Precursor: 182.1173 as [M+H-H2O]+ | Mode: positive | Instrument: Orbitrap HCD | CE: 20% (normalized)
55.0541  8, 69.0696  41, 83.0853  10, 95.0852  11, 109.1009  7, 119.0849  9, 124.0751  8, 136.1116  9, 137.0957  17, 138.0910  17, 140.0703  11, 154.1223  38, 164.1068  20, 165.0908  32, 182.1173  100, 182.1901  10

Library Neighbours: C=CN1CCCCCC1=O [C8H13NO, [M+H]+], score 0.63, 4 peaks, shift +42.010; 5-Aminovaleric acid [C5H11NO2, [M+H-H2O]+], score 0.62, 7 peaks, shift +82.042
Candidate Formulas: C10H17NO3 (-1.3 ppm)
Formula: C10H17NO3
Precursor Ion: C10H16NO2+
Rdbe: 3
Groups: carboxylic acid, lactam
Smiles: CC(C)CC1CC(C(=O)O)CC(=O)N1
